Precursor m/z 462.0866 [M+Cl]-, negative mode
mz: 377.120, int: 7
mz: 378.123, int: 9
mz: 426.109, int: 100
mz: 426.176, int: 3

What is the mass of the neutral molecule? 427.1177
From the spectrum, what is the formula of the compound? C19H20F3N3O3S
Resolved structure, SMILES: FC(F)(F)c1ccc(S(=O)(=O)NCC2CCN(C(=O)c3ccncc3)CC2)cc1
Instrument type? Orbitrap ID-X
CE: 20% (normalized)
